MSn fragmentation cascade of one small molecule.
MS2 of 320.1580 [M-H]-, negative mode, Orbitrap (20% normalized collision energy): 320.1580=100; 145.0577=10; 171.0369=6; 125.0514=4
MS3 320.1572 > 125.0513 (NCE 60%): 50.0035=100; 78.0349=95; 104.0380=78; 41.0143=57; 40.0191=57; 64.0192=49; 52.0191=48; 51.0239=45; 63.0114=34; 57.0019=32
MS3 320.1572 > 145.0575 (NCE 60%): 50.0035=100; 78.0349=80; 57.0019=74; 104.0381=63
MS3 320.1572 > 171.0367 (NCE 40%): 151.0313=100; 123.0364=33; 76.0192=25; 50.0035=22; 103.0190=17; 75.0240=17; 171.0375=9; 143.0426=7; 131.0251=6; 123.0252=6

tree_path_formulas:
C17H20F2N3O- -(C11H14FNO)-> C6H6FN2-
C17H20F2N3O- -(C11H13NO)-> C6H7F2N2-
Elemental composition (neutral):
C17H21F2N3O
Give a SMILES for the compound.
CCC(C)c1ccc(NC(=O)Cn2nc(C(F)F)cc2C)cc1
